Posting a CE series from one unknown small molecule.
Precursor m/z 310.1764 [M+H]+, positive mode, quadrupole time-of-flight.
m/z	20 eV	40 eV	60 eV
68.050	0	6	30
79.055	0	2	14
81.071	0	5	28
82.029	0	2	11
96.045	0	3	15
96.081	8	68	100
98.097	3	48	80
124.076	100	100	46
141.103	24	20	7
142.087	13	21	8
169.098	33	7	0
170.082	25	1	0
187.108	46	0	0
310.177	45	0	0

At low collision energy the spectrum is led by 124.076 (C7H10NO+); at high energy, 96.081 (C6H10N+) takes over.
1. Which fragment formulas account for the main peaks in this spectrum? 187.108 C8H15N2O3+; 170.082 C8H12NO3+; 169.098 C8H13N2O2+; 142.087 C7H12NO2+; 141.103 C7H13N2O+; 124.076 C7H10NO+; 98.097 C6H12N+; 96.081 C6H10N+
2. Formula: C15H23N3O4
3. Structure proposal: CC1CC(C(=O)O)CN(C(=O)NC2CC(=O)N(C3CC3)C2)C1
